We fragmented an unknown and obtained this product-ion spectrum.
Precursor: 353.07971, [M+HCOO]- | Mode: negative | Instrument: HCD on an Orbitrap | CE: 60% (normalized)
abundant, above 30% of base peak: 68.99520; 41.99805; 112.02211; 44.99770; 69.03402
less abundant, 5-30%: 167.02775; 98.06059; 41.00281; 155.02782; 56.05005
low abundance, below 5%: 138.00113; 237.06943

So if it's [M+HCOO]-, the molecule itself is 353.07971 - 44.9982 = 308.0815 Da.
Candidates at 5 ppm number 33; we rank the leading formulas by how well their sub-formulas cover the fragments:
C9H16F4N2O3S -0.9 ppm, 100%
C12H15F3N2O2S +2.8 ppm, 100%
C9H14ClF5N4 -3.9 ppm, 100%
C9H14ClF5N4 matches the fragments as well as C12H15F3N2O2S; still, the formula is C12H15F3N2O2S (+2.8 ppm, RDBE 5).
Fragment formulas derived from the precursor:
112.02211 C5H6NS-, loss of C8H10F3NO4
98.06059 C5H8NO-, loss of C8H8F3NO3S
69.03402 C4H5O-, loss of C9H11F3N2O3S
68.99520 CF3-, loss of C12H16N2O4S
56.05005 C3H6N-, loss of C10H10F3NO4S
41.99805 CNO-, loss of C12H16F3NO3S; cyanate
41.00281 C2HO-, loss of C11H15F3N2O3S
Cleavage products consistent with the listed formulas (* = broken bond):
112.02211 *Nc1cscc1C
98.06059 *N1CCC(*)(O)CC1
68.99520 *C(F)(F)F
The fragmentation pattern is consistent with N1(C(=O)Nc2cscc2C)CCC(O)(C(F)(F)F)CC1, formula C12H15F3N2O2S.
